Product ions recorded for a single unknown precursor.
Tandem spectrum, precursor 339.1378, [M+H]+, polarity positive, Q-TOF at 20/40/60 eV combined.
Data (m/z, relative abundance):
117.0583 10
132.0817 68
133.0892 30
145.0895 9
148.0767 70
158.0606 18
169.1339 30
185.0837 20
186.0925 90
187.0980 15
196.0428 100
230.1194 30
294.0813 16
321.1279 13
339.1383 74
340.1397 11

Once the [M+H]+ adduct is accounted for, M = 339.1378 - 1.0073 = 338.1305 Da.
Formula: C16H22N2O4S, +1.5 ppm, RDBE 7 (one of 67 candidates at 10 ppm).
Consistent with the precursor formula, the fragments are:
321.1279 C16H21N2O3S+, loss of water (H2O)
294.0813 C14H16NO4S+, loss of dimethylamine or ethylamine (C2H7N)
196.0428 C9H10NO2S+, loss of C7H13NO2
186.0925 C12H12NO+, loss of C4H11NO3S
158.0606 C10H8NO+, loss of C6H15NO3S
145.0895 C10H11N+, loss of C6H12NO4S
133.0892 C9H11N+, loss of C7H12NO4S
132.0817 C9H10N+, loss of C7H13NO4S
Fragment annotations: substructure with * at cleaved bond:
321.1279 *CCC(C*)C(=O)N1CCCc2cc(S(=O)(=O)N(C)C)ccc21
294.0813 *S(=O)(=O)c1ccc2c(c1)CCCN2C(=O)C1CCOC1
158.0606 *C(=O)N1CCCc2cc(*)ccc21
133.0892 *c1ccc2c(c1)CCCN2*
Solution: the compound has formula C16H22N2O4S and SMILES CN(C)S(=O)(=O)c1ccc2c(c1)CCCN2C(=O)C1CCOC1.
